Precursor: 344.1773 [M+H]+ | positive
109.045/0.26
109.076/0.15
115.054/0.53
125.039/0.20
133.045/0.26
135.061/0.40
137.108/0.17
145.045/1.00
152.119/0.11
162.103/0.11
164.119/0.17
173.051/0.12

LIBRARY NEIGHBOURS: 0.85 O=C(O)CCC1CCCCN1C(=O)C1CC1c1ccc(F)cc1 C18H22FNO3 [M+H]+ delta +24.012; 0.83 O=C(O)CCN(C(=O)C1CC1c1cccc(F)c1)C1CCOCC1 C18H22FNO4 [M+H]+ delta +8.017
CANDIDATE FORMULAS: C19H22FN3O2 (+1.2 ppm), C14H25F4N3S (-1.5 ppm), C18H27ClFNO2 (-4.1 ppm); 41 CHNOPSFCl formulas within 10 ppm
FORMULA: C19H22FN3O2
SMILES: CCn1ccnc1C1OCCC1NC(=O)C1CC1c1ccc(F)cc1
NAME: (1R,2R)-N-[(2S,3S)-2-(1-ethyl-1H-imidazol-2-yl)oxolan-3-yl]-2-(4-fluorophenyl)cyclopropane-1-carboxamide
INSTRUMENT: Bruker timsTOF Pro 2
COLLISION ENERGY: 60 eV
CCS: 188.8
